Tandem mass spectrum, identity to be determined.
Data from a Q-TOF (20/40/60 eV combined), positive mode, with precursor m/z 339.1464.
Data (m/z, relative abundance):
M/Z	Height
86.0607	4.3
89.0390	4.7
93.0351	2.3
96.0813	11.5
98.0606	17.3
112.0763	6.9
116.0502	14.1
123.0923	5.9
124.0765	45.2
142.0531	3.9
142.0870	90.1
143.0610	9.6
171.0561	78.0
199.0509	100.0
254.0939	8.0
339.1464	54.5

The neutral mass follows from [M+H]+ as 339.1464 - 1.0073 = 338.1391 Da.
51 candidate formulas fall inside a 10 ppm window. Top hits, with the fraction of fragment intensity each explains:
C9H20FN8O3P +3.3 ppm, 94%
C18H18N4O3 +3.6 ppm, 99%
C12H19N8O2P +6.7 ppm, 99%
Fragment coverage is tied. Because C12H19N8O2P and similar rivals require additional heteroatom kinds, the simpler C18H18N4O3 is chosen (+3.6 ppm; RDBE 12).
Identify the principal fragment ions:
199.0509 C11H7N2O2+, loss of C7H12N2O
171.0561 C10H7N2O+, loss of C8H12N2O2
124.0765 C7H10NO+, loss of C11H9N3O2
116.0502 C8H6N+, loss of C10H13N3O3
98.0606 C5H8NO+, loss of C13H11N3O2
Pieces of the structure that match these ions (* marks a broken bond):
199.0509 *C(=O)c1cccc(Oc2cnccn2)c1
171.0561 *c1cccc(Oc2cnccn2)c1
124.0765 *CC(C*)N1CCCC1=O
98.0606 *C(*)N1CCCC1=O
Identified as C1(=O)CCCN1C1CN(C(=O)c2cccc(Oc3cnccn3)c2)C1 (molecular formula C18H18N4O3).
